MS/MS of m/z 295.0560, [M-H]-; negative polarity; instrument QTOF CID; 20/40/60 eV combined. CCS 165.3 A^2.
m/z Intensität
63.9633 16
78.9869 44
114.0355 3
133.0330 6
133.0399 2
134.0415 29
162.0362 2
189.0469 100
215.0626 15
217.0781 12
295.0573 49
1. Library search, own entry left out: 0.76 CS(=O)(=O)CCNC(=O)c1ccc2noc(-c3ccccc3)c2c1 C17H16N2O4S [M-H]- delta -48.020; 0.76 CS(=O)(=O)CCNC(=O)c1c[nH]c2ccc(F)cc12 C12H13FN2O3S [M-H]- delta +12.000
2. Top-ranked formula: C13H13FN2O3S
3. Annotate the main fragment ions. 189.0469 C10H6FN2O-; 134.0415 C8H5FN-; 78.9869 CH3O2S-
4. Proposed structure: CS(=O)(=O)C1CN(C(=O)c2cc3c(F)cccc3[nH]2)C1
5. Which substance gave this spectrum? 4-fluoro-2-(3-methanesulfonylazetidine-1-carbonyl)-1H-indole
